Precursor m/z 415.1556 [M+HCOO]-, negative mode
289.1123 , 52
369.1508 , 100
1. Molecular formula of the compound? C18H22N6OS
2. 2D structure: Cc1sc2ncnc(N3CCC(C(=O)NCc4c[nH]cn4)CC3)c2c1C
3. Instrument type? Bruker timsTOF Pro 2
4. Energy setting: 20 eV
5. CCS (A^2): 273.2
